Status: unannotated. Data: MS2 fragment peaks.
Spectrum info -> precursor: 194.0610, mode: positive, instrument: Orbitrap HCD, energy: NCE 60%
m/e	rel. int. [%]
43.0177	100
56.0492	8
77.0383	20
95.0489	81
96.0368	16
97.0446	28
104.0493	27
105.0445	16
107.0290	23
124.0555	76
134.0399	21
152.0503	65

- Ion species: [M+H-H2O]+
- What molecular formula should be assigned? C10H10FNO3
- What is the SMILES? CC(=O)N(C)c1c(F)cccc1C(=O)O
